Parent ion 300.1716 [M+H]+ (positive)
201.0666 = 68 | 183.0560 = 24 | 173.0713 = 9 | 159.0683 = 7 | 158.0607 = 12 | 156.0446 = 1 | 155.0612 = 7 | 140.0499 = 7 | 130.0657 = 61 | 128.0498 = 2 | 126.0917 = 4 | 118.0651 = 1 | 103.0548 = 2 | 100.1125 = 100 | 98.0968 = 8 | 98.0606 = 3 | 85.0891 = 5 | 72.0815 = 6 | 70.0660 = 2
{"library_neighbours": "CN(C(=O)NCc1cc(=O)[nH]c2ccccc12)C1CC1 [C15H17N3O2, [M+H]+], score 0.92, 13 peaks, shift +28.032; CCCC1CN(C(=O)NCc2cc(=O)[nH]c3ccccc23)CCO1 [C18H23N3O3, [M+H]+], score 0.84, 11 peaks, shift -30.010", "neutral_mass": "299.1634", "formula": "C17H21N3O2", "precursor_ion": "C17H22N3O2+", "smiles": "c1c(CNC(=O)N(CC)CC(=C)C)c2ccccc2[nH]c1=O", "instrument": "Bruker timsTOF Pro 2", "collision_energy": "40 eV", "ccs": "173.8"}
